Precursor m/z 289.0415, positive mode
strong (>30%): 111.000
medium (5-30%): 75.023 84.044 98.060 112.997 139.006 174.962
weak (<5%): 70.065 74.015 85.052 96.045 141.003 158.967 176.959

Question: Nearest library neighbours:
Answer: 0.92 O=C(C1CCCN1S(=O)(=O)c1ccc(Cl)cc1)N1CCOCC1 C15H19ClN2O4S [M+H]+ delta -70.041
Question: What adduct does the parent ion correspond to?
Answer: [M+H]+
Question: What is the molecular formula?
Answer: C11H13ClN2O3S
Question: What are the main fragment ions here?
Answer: 174.962 C6H4ClO2S+; 158.967 C6H4ClOS+; 111.000 C6H4Cl+; 98.060 C5H8NO+; 84.044 C4H6NO+; 75.023 C6H3+; 70.065 C4H8N+
Question: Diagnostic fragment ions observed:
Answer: 70.065 = pyrrolinium (proline/pyrrolidine immonium)
Question: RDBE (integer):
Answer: 6
Question: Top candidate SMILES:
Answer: O=C1CCC(CNS(=O)(=O)c2ccccc2Cl)N1
Question: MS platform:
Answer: Bruker timsTOF Pro 2
Question: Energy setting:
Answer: 40 eV
Question: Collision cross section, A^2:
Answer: 160.7
